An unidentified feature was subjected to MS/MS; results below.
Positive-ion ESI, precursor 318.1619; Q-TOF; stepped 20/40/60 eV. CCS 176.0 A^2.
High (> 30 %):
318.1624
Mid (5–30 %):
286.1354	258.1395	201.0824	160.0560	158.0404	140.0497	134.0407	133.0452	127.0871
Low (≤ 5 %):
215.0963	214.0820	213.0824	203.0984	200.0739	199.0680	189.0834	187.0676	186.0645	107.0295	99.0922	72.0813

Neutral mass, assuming [M+H]+: 318.1619 - 1.0073 = 317.1546 Da.
Filtering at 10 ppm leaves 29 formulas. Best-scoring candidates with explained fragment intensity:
C8H22F2N7O2P +1.8 ppm, 70%
C17H20FN3O2 +2.1 ppm, 91%
C10H17F2N9O +7.0 ppm, 80%
C12H23N5O3S +7.8 ppm, 82%
Consensus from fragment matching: C17H20FN3O2 (+2.1 ppm error, RDBE 9).
Fragment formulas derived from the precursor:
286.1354 C16H17FN3O+, loss of methanol (CH4O)
258.1395 C15H17FN3+, loss of C2H4O2
213.0824 C13H10FN2+, loss of C4H11NO2
201.0824 C12H10FN2+, loss of C5H11NO2
187.0676 C11H8FN2+, loss of C6H13NO2
160.0560 C10H7FN+, loss of C7H14N2O2
158.0404 C10H5FN+, loss of C7H16N2O2
140.0497 C10H6N+, loss of C7H15FN2O2
127.0871 C6H11N2O+, loss of C11H10FNO
Structural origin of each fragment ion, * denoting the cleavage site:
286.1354 *Cc1cc(N2CCN(CC)C(=O)C2)c2cc(F)ccc2n1
160.0560 *Cc1cc(*)c2cc(F)ccc2n1
158.0404 *Cc1cc(*)c2cc(F)ccc2n1
127.0871 *N1CCN(CC)C(=O)C1
The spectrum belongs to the C17H20FN3O2 compound C1CN(c2cc(COC)nc3ccc(F)cc23)CC(=O)N1CC.
